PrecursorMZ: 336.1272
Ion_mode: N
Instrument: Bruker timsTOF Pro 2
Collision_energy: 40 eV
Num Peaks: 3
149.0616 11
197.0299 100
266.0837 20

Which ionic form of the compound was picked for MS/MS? [M-H]-. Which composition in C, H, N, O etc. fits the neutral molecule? C17H23NO4S. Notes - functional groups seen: sulfonamide, benzene ring. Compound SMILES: c1cc(S(=O)(=O)NC2C3CCOC3C2(C)C)cc2c1OC(C)C2.
